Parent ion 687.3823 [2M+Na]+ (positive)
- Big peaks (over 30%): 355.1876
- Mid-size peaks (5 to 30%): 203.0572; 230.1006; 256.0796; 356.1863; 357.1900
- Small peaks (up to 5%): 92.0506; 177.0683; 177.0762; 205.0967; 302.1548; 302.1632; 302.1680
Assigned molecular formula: C16H24N6O2
What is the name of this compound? N-[1-(2-cyanoethyl)-3-methyl-1H-pyrazol-5-yl]-2-[(cyclohexylcarbamoyl)amino]acetamide
Suggested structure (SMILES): Cc1cc(NC(=O)CNC(=O)NC2CCCCC2)n(CCC#N)n1
Instrument: Bruker timsTOF Pro 2
Which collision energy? 40 eV
CCS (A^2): 265.3
